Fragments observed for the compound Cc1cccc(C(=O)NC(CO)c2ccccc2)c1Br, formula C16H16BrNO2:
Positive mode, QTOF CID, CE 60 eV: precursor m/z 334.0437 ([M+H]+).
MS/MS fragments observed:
small peaks (0-5%):
79.0544 [C6H7+], 102.0474 [C8H6+], 116.0503 [C8H6N+]
mid-size peaks (5-30%):
92.0627 [C7H8+]
big peaks (30-100%):
77.0393 [C6H5+], 89.0392 [C7H5+], 90.0471 [C7H6+], 91.0544 [C7H7+], 103.0549 [C8H7+], 168.9651 [C7H6Br+], 196.9601 [C8H6BrO+]
